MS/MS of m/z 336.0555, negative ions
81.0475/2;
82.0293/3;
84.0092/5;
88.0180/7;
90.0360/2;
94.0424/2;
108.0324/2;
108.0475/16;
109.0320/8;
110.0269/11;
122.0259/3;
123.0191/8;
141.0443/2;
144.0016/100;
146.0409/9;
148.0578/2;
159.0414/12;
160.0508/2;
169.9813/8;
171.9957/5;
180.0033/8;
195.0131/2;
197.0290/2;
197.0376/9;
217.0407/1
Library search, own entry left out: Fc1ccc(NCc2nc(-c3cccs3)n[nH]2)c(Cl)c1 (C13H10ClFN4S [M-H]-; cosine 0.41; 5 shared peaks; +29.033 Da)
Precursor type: [M-H]-
Monoisotopic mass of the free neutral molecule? 337.0629
Give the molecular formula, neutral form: C15H13ClFN3O3
Please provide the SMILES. Cc1cc(C(=O)NC2CCN(c3ccc(F)c(Cl)c3)C2=O)on1
Instrument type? Bruker timsTOF Pro 2
CE: 60 eV
Collision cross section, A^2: 181.5
